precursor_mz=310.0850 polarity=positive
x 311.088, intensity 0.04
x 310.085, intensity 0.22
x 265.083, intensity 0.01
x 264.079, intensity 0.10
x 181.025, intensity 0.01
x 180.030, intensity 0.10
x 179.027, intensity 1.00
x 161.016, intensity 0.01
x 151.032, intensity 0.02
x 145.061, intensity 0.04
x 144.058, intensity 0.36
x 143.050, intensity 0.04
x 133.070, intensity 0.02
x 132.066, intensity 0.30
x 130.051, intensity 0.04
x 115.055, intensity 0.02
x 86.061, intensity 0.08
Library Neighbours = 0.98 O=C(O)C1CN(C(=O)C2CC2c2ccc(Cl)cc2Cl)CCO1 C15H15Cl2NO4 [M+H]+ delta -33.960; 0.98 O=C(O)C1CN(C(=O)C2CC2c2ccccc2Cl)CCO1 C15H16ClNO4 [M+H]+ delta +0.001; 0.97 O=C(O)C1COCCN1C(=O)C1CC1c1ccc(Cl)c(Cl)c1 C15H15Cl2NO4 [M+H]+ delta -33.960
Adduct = [M+H]+
Candidate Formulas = C15H16ClNO4 (+3.0 ppm), C8H10F3N7O3 (-6.5 ppm), C16H17ClFNS (+7.4 ppm); 57 CHNOPSFCl formulas within 10 ppm
Formula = C15H16ClNO4
Precursor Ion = C15H17ClNO4+
Fragments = 264.079 C14H15ClNO2+, 179.027 C10H8ClO+, 143.050 C10H7O+, 132.066 C5H10NO3+, 86.061 C4H8NO+
Smiles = C1(C(=O)N2CCOC(C(=O)O)C2)CC1c1cccc(Cl)c1
Instrument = Bruker timsTOF Pro 2
Collision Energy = 20 eV
Ccs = 169.9
